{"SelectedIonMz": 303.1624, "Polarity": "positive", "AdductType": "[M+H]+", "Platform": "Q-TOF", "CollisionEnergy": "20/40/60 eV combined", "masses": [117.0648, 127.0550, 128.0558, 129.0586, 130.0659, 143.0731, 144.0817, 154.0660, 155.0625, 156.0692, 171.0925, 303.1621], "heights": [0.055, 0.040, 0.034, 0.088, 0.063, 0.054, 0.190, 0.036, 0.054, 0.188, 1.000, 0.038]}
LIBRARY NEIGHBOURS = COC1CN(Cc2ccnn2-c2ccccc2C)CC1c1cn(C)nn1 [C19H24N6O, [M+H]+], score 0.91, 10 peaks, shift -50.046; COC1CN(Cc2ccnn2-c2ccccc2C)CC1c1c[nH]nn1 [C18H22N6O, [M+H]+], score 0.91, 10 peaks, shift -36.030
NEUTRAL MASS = 302.1543
CANDIDATE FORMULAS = C15H26O4S (-0.2 ppm), C16H19FN4O (+2.8 ppm), C16H22N4S (-4.6 ppm), C9H16F2N10 (+7.9 ppm), C13H23FN4OS (-8.4 ppm); 22 CHNOPSFCl formulas within 10 ppm
FORMULA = C16H19FN4O
FRAGMENTS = 130.0659 C6H9FNO+
SMILES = Cc1ccccc1-n1nccc1CN1CC(F)CC1C(N)=O
